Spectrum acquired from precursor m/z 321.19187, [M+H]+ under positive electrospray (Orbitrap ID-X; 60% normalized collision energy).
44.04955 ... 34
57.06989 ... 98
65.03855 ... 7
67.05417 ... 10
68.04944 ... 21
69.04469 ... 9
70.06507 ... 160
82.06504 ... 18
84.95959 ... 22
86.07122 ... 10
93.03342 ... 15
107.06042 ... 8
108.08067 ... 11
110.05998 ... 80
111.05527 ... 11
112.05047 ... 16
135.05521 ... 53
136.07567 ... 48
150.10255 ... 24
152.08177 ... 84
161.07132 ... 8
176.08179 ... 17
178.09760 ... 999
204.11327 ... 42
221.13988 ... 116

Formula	C16H24N4O3
Fragments	221.13988 C11H17N4O+, 178.09760 C9H12N3O+, 152.08177 C7H10N3O+, 136.07567 C8H10NO+, 135.05521 C7H7N2O+, 110.05998 C6H8NO+, 70.06507 C4H8N+, 57.06989 C4H9+
Neutral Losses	C5H8O2 (a Boc group, as isobutene + CO2) to 221.13988
Diagnostic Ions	57.06989 = butyl cation
Name	tert-butyl 4-(4-cyclopropyl-6-oxo-1,6-dihydropyrimidin-2-yl)piperazine-1-carboxylate
Smiles	CC(C)(C)OC(=O)N1CCN(c2nc(C3CC3)cc(=O)[nH]2)CC1
